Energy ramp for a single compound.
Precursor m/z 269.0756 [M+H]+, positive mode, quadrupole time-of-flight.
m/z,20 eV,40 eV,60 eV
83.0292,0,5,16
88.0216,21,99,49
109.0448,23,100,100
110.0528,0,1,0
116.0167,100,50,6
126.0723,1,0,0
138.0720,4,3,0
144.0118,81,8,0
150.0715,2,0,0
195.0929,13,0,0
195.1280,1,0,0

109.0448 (C7H6F+) becomes the base peak at high energy, while 116.0167 (C4H6NOS+) holds that role at low energy.
fragments: 195.0929 C10H12FN2O+, 144.0118 C5H6NO2S+, 116.0167 C4H6NOS+, 109.0448 C7H6F+, 88.0216 C3H6NS+
formula: C12H13FN2O2S
smiles: O=C(CN1CSCC1=O)NCc1cccc(F)c1
